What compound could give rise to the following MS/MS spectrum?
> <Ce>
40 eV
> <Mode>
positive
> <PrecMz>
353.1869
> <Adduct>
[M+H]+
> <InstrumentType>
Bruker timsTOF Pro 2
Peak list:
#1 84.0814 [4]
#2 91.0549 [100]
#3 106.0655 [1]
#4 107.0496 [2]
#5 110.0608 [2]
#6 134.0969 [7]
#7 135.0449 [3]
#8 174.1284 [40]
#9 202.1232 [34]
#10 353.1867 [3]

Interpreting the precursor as [M+H]+ gives M = 353.1869 - 1.0073, i.e. 352.1796 Da.
Against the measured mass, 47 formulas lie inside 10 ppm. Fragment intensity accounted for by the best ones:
C18H25FN2O4 -0.6 ppm, 100%
C14H24N8OS +0.7 ppm, 100%
C21H24N2O3 +2.6 ppm, 100%
C16H25ClN6O +5.1 ppm, 100%
C15H25N6O2P +5.6 ppm, 100%
Rather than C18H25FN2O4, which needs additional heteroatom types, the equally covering C21H24N2O3 is selected (+2.6 ppm, RDBE 11).
Peak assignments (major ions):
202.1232 C13H16NO+, loss of C8H9NO2
174.1284 C12H16N+, loss of C9H9NO3
134.0969 C9H12N+, loss of C12H13NO3
91.0549 C7H7+, loss of C14H18N2O3; benzyl/tropylium
84.0814 C5H10N+, loss of C16H15NO3; tetrahydropyridinium (piperidine type)
Product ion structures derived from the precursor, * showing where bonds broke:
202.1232 *C(=O)C1CCCN(Cc2ccccc2)C1
174.1284 *C1CCCN(Cc2ccccc2)C1
91.0549 *Cc1ccccc1
84.0814 *C1CCCN(*)C1
Formula C21H24N2O3 - structure O=C(NC(C(=O)O)c1ccccc1)C1CCCN(Cc2ccccc2)C1.
